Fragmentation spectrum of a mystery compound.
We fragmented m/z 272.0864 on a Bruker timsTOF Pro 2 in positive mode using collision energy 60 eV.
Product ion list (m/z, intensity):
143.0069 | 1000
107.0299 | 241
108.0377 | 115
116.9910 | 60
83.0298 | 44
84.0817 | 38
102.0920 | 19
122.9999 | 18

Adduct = [M+H]+
Formula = C13H15ClFNO2
Smiles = Fc1cccc(Cl)c1CC(=O)N1CCCC1CO
